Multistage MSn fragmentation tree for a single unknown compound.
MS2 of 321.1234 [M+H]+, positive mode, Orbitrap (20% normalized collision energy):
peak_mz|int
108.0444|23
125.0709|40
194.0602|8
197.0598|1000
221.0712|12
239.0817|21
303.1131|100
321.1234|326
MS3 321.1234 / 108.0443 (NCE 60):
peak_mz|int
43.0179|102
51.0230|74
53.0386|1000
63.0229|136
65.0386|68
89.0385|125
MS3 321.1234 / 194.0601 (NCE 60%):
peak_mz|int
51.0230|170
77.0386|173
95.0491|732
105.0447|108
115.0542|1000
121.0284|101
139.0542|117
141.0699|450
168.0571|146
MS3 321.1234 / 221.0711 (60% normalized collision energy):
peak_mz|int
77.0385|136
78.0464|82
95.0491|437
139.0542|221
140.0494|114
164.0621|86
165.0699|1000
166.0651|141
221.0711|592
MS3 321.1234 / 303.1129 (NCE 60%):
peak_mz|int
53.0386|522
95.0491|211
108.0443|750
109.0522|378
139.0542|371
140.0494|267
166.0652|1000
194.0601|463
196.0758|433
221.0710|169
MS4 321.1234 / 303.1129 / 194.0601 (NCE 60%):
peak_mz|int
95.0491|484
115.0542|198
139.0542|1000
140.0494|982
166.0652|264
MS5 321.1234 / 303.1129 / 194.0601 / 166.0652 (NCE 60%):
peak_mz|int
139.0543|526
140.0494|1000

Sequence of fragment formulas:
C19H17N2O3+, minus C13H11NO2 gives C6H6NO+
C19H17N2O3+, minus C6H9NO2 gives C13H8NO+
C19H17N2O3+, minus C5H8O2 gives C14H9N2O+
C19H17N2O3+, minus H2O gives C19H15N2O2+, minus C6H7NO gives C13H8NO+, minus CO gives C12H8N+
Assigned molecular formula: C19H16N2O3
What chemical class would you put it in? Benzenoids > Benzene and substituted derivatives > Diphenylethers
2D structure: Cc1ccc(C=NNC(=O)c2ccccc2Oc2ccccc2)o1
